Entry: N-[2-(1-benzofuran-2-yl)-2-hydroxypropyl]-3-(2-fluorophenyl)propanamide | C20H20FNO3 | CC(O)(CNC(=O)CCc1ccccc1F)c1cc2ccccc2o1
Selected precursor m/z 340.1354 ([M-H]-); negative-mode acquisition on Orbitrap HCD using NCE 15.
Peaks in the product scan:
117.034 5
146.061 3
160.076 2
184.076 3
202.086 100
222.093 15
340.134 4
